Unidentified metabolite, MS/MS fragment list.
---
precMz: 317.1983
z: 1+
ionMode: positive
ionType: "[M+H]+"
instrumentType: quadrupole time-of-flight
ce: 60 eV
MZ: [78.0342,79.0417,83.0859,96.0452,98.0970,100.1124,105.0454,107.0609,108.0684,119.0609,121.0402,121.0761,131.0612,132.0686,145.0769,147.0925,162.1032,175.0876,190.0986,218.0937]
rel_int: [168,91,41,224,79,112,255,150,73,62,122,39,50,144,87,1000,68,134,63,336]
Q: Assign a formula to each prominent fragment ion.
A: 218.0937 C11H12N3O2+, 147.0925 C9H11N2+, 105.0454 C6H5N2+
Q: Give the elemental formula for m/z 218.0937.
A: C11H12N3O2+
Q: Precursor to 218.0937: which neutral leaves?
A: C6H13N
Q: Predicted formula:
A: C17H24N4O2
Q: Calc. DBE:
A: 8
Q: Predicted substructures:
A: lactam, urea, pyridine, pyrrolidine
Q: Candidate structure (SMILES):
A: CCC1CCN(C(=O)NC2CCCN(c3cccnc3)C2=O)C1
